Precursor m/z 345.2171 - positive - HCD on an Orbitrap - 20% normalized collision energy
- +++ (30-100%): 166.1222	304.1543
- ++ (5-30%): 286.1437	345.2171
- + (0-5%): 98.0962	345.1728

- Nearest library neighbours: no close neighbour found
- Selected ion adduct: [M+H]+
- What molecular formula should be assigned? C20H28N2O3
- Major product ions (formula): 286.1437 C17H20NO3+, 166.1222 C10H16NO+
- Which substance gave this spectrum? 4-[(1-CYCLOPROPANECARBONYLPIPERIDIN-3-YL)METHOXY]-N-(PROPAN-2-YL)BENZAMIDE
- Putative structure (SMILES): CC(C)NC(=O)c1ccc(OCC2CCCN(C(=O)C3CC3)C2)cc1
